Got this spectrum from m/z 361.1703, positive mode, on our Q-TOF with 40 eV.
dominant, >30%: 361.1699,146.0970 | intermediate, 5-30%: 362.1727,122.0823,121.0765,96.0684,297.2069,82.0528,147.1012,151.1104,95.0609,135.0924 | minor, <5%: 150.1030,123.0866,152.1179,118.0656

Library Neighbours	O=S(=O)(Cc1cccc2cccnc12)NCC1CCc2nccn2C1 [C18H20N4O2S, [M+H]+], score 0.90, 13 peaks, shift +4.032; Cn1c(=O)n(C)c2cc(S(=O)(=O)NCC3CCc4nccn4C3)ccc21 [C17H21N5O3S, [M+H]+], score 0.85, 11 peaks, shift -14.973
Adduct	[M+H]+
Formula	C18H24N4O2S
Fragments	146.0970 C10H12N+; 122.0823 C7H10N2+; 121.0765 C7H9N2+; 96.0684 C5H8N2+; 82.0528 C4H6N2+
Rdbe	9
Smiles	n12ccnc1CCC(CNS(=O)(=O)c1ccc3c(c1)N(C)CCC3)C2
